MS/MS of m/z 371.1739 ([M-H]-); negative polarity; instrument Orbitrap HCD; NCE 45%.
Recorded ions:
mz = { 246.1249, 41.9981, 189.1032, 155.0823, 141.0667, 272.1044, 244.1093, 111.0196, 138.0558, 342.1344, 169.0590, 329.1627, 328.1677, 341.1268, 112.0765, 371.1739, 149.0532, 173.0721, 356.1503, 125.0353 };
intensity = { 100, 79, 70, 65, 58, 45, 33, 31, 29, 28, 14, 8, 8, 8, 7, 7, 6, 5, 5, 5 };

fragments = 272.1044 C14H14N3O3-, 246.1249 C13H16N3O2-, 244.1093 C13H14N3O2-, 189.1032 C11H13N2O-, 155.0823 C7H11N2O2-, 141.0667 C6H9N2O2-, 111.0196 C4H3N2O2-, 41.9981 CNO-
formula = C19H24N4O4
rdbe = 10
smiles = CCC1(C)NC(=O)N(CC(=O)Nc2ccc3c(c2)CCCN3C(C)=O)C1=O
